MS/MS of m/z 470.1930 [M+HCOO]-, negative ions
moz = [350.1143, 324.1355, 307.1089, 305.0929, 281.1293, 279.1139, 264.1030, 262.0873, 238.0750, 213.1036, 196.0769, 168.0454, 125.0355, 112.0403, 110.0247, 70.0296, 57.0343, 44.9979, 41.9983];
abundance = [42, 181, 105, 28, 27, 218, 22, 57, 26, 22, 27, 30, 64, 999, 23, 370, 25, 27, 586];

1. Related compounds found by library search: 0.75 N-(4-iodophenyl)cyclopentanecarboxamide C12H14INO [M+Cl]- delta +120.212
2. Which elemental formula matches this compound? C23H27N3O5
3. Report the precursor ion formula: C24H28N3O7-
4. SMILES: CC(C)(C)OC(=O)NCCCC#Cc1cccc2c1CN(C1CCC(=O)NC1=O)C2=O
5. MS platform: Orbitrap ID-X
6. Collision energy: NCE 60
